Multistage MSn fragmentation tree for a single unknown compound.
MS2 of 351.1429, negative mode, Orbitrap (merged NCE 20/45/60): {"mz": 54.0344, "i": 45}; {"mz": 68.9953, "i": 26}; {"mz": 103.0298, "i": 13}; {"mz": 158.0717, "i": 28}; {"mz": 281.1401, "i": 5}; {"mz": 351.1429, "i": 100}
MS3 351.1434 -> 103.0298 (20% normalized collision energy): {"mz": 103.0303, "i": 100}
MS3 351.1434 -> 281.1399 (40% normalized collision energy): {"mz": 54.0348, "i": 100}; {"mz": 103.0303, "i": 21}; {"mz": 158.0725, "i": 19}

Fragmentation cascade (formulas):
C17H18F3N4O- -(CHF3)-> C16H17N4O-
adduct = [M-H]-
formula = C17H19F3N4O
smiles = Cn1nc(-c2cccnc2)cc1C(=O)NC1(C(F)(F)F)CCCCC1
